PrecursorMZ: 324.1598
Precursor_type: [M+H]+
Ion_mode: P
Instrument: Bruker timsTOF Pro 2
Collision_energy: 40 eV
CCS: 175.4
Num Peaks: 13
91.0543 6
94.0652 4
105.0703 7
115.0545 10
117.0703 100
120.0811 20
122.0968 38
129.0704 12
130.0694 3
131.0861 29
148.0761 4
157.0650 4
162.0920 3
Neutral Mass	323.1521
Formula	C20H21NO3
Fragments	131.0861 C10H11+; 122.0968 C8H12N+; 117.0703 C9H9+
Rdbe	11
Groups	carboxylic acid; amide; benzene ring
Smiles	C(=O)(CC1CCc2ccccc21)Nc1cccc(C(C)C(=O)O)c1
